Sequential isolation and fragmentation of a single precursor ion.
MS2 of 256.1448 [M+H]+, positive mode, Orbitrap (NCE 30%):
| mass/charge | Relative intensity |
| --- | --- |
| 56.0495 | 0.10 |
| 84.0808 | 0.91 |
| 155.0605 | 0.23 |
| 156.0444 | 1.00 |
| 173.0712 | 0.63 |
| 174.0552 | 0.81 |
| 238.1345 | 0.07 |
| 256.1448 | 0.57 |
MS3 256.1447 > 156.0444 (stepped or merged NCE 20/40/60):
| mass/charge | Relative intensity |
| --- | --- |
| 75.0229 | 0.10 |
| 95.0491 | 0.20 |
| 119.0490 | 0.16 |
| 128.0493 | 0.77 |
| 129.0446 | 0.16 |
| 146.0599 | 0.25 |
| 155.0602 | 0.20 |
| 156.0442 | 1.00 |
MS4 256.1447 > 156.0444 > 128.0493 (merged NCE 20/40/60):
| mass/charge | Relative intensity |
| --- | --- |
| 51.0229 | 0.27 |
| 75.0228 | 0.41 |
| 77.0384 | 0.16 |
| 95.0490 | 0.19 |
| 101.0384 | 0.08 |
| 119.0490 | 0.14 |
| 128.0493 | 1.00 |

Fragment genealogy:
C15H18N3O+ -(C5H12N2)-> C10H6NO+ -(CO)-> C9H6N+
Based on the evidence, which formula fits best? C15H17N3O
SMILES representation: O=C(NC1CCNCC1)c1cccc2cccnc12
